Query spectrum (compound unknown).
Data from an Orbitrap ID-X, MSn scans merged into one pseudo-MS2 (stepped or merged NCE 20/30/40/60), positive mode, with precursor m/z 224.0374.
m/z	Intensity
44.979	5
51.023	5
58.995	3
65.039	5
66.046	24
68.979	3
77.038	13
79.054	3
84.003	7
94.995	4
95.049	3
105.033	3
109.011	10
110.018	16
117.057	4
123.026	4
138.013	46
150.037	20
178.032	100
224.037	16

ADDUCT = [M+H]+
NEUTRAL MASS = 223.0303
FRAGMENTS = 178.032 C9H8NOS+, 150.037 C8H8NS+, 51.023 C4H3+
NEUTRAL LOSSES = CH2O2 (formic acid (or H2O + CO)) to 178.032
FORMULA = C10H9NO3S
RDBE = 7
GROUPS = carboxylic acid, furan, thiazole
SMILES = c1(-c2ccco2)nc(CC(=O)O)sc1C
